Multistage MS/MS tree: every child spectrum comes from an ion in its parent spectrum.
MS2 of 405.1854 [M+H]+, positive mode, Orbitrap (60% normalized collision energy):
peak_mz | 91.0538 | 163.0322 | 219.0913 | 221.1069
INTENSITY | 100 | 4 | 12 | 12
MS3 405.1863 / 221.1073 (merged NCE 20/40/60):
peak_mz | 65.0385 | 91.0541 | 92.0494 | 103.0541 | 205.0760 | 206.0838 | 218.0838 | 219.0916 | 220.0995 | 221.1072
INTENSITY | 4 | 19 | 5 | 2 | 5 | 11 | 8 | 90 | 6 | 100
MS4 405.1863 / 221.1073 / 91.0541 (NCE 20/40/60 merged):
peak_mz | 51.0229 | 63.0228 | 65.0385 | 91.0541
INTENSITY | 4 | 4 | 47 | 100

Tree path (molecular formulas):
C22H25N6S+, minus C7H12N4S gives C15H13N2+, minus C8H6N2 gives C7H7+
- Suggest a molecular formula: C22H24N6S
- What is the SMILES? C1CCCC(n2nnnc2SCc2nc3ccccc3n2Cc2ccccc2)C1
